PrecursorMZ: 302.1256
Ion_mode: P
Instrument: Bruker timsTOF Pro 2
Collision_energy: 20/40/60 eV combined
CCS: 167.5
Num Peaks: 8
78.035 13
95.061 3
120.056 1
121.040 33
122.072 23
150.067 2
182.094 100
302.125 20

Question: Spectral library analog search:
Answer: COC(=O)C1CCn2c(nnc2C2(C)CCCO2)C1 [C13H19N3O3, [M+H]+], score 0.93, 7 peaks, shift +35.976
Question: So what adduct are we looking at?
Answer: [M+H]+
Question: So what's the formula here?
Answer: C14H15N5O3
Question: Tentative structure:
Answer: COC(=O)C1CCn2c(nnc2C(=O)Nc2ccccn2)C1
